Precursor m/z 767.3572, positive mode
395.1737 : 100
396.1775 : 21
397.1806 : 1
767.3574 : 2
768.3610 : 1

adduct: [2M+Na]+
formula: C24H24N2O2
fragments: 395.1737 C24H24N2NaO2+
rdbe: 14
instrument: Bruker timsTOF Pro 2
collision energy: 20 eV
ccs: 281.6
